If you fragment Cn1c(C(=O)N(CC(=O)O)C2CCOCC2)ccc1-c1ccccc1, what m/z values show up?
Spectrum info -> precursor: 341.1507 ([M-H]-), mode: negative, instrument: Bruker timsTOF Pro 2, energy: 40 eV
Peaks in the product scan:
M/Z,intensity,assignment
156.082,100,C11H10N-
154.066,57,C11H8N-
142.065,40,C10H8N-
213.104,12,C13H13N2O-
170.061,4,C11H8NO-
197.069,3,
110.061,3,C6H8NO-
249.137,2,
